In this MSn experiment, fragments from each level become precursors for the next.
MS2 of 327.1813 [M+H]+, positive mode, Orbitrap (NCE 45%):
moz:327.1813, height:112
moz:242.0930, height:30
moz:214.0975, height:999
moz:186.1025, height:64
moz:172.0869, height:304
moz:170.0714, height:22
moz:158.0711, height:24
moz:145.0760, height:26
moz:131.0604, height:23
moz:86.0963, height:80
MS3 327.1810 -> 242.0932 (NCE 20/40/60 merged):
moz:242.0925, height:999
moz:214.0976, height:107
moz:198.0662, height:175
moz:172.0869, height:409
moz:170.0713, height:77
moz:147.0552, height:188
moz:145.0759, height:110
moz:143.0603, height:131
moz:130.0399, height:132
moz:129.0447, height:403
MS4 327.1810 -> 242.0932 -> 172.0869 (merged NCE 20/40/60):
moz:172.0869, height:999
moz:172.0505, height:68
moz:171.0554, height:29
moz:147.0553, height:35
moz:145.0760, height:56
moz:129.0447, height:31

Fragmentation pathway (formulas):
C18H23N4O2+ -(C5H11N)-> C13H12N3O2+ -(C3H2O2)-> C10H10N3+
1. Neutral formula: C18H22N4O2
2. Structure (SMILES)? C1CN(c2cnc3ccccc3n2)CC(C(=O)N2CCCCC2)O1
